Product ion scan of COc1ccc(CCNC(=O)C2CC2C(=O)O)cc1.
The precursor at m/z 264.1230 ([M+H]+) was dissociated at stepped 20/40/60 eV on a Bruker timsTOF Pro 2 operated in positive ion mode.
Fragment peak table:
135.081	100
105.070	27
77.039	18
103.054	16
246.113	16
79.055	16
120.058	9
91.055	9
113.024	8
152.108	4
119.050	2
CCS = 157.8
